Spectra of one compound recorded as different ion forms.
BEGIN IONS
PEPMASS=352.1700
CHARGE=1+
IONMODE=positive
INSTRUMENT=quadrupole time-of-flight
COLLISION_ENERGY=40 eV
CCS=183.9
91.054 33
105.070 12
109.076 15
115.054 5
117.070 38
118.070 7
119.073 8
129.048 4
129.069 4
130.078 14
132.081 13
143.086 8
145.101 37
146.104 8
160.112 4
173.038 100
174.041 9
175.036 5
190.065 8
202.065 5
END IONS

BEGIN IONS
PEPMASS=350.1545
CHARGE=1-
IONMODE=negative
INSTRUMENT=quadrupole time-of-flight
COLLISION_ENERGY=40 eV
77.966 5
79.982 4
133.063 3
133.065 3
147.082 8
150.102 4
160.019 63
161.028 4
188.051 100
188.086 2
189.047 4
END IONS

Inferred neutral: 351.1627 from 352.1700 as [M+H]+, 351.1618 from 350.1545 as [M-H]-
FORMULA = C17H25N3O3S
FRAGMENTS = from the [M-H]- precursor, 160.019 C4H6N3O2S-; 147.082 C10H11O-; 79.982 H2NO2S-; 77.966 NO2S-
SMILES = CCn1cc(S(=O)(=O)NCC(CC(C)O)c2ccccc2)nc1C
